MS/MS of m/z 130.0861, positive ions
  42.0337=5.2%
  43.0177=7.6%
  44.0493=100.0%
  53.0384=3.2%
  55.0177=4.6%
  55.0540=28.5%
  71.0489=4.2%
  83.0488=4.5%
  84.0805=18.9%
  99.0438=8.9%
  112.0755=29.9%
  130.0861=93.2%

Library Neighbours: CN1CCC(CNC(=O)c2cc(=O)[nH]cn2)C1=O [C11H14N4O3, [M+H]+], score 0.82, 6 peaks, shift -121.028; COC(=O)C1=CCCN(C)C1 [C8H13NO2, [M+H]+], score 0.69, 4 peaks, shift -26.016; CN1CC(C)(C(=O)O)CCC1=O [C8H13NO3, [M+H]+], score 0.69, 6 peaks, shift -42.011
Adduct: [M+H]+
Formula: C6H11NO2
Neutral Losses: H2O (water) to 112.0755
Smiles: CN1CC(CC(=O)O)C1
Instrument: Orbitrap ID-X
Collision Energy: merged NCE 20/30/60
